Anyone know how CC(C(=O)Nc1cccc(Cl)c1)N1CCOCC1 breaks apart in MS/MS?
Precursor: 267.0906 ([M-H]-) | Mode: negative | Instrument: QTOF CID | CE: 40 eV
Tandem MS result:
126.0118;100(C6H5ClN-) 144.0447;4(C9H6NO-) 145.0524;11 180.0228;67(C9H7ClNO-)
183.0217;2 237.0793;4(C12H14ClN2O-) 267.0910;6(C13H16ClN2O2-)
